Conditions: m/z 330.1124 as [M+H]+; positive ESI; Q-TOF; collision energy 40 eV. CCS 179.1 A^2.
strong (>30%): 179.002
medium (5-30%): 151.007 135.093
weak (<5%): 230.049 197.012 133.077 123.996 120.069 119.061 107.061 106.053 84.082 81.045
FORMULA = C16H16ClN5O
SMILES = O=C(c1cc2cc(Cl)ccn2n1)N1CCCCC1c1ncc[nH]1
